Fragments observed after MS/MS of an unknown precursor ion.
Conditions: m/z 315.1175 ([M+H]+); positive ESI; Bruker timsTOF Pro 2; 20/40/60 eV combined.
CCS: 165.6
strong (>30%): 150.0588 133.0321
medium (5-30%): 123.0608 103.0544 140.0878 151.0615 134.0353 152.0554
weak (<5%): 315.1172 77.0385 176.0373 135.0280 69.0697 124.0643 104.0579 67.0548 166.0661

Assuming [M+H]+, what neutral mass results? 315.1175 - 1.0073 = 314.1102 Da.
Elemental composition C14H19FN2O3S (+0.6 ppm, RDBE 6), picked from 52 formulas within 10 ppm.
What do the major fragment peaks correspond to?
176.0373 C6H10NO3S+, loss of C8H10FN
150.0588 C5H12NO2S+, loss of C9H8FNO
140.0878 C8H11FN+, loss of C6H9NO3S
133.0321 C5H9O2S+, loss of C9H11FN2O
123.0608 C8H8F+, loss of C6H12N2O3S
103.0544 C8H7+, loss of C6H13FN2O3S
77.0385 C6H5+, loss of C8H15FN2O3S; phenyl
Rough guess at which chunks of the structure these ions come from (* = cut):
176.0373 *C(=O)NCC1CCS(=O)(=O)C1
150.0588 *NCC1CCS(=O)(=O)C1
140.0878 *NCCc1cccc(F)c1
133.0321 *CC1CCS(=O)(=O)C1
Best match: O=C(NCCc1cccc(F)c1)NCC1CCS(=O)(=O)C1 [C14H19FN2O3S]
